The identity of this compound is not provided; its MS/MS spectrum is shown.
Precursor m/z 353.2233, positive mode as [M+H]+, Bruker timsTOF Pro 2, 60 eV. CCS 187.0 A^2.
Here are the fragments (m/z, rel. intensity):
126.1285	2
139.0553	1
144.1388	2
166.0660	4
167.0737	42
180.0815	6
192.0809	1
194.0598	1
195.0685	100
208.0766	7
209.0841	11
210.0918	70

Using [M+H]+, the arithmetic 353.2233 - 1.0073 gives 352.2160 Da for M.
30 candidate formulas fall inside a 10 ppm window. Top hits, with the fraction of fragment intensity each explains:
C22H28N2O2 +2.7 ppm, 100%
C17H29ClN6 +5.1 ppm, 77%
C15H33FN4S2 +8.4 ppm, 77%
Fragment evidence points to C22H28N2O2; deviation +2.7 ppm, 10 rings plus double bonds.
Breaking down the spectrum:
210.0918 C14H12NO+, loss of C8H17NO
209.0841 C14H11NO+, loss of C8H18NO
208.0766 C14H10NO+, loss of C8H19NO
195.0685 C13H9NO+, loss of C9H20NO
180.0815 C13H10N+, loss of C9H19NO2
167.0737 C12H9N+, loss of C10H20NO2
166.0660 C12H8N+, loss of C10H21NO2
Record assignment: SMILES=c1cccc(C(=O)N2CCC(CO)(CCC)C2)c1Nc1ccc(C)cc1; formula=C22H28N2O2
